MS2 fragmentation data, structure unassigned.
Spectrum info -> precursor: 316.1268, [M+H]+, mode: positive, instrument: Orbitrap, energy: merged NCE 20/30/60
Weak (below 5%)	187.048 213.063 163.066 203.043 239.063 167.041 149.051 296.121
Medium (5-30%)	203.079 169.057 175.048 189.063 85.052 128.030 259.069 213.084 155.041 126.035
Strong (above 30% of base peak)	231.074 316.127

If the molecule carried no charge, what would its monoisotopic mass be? 315.1195
Parent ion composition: C14H17F3N3O2+
Fragment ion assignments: 231.074 C10H10F3N2O+, 203.079 C9H10F3N2+, 169.057 C8H7F2N2+
m/z 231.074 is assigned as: C10H10F3N2O+
Single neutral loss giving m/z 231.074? C4H7NO
Molecular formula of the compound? C14H16F3N3O2
Determine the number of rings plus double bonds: 7
Functional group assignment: amide; aniline nitrogen; pyridine; morpholine; trifluoromethyl
Write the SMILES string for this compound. O=C(NC1CC1)C1CN(c2ncccc2C(F)(F)F)CCO1
